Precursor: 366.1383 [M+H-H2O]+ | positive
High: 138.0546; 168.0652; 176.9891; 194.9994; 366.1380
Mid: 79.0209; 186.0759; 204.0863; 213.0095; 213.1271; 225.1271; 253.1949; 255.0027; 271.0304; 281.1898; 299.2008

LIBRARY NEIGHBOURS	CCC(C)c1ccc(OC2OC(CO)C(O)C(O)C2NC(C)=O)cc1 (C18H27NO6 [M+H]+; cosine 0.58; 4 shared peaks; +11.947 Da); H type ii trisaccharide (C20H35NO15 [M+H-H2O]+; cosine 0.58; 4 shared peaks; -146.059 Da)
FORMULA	C14H25NO11
FRAGMENTS	204.0863 C8H14NO5+, 168.0652 C8H10NO3+, 138.0546 C7H8NO2+
NEUTRAL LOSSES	C6H10O5 (an anhydrohexose) to 204.0863
DIAGNOSTIC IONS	204.0863 = HexNAc oxonium
CLASS	Organooxygen compounds
GROUPS	amide, alcohol, glycoside
SMILES	OC1OC(CO)C(OC2OC(CO)C(O)C(O)C2O)C(O)C1NC(C)=O
NAME	N-acetyllactosamine
INSTRUMENT	Orbitrap ID-X
COLLISION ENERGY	NCE 15
